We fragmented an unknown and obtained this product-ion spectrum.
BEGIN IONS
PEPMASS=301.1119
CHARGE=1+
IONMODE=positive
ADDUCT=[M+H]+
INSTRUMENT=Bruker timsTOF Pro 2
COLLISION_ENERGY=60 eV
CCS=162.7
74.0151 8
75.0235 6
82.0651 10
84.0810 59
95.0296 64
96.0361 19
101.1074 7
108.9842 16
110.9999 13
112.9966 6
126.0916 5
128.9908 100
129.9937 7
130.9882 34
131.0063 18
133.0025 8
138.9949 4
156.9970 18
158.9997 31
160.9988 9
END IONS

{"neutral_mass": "300.1041", "precursor_ion": "C14H19ClFN2O2+", "fragments": "131.0063 C6H5ClF+, 128.9908 C6H3ClF+, 108.9842 C6H2Cl+, 95.0296 C6H4F+, 84.0810 C5H10N+", "formula": "C14H18ClFN2O2", "rdbe": "6", "groups": "amide; primary amine; benzene ring; pyrrolidine; aryl fluoride; aryl chloride", "smiles": "NCC1CCN(C(=O)CCOc2ccc(F)cc2Cl)C1"}
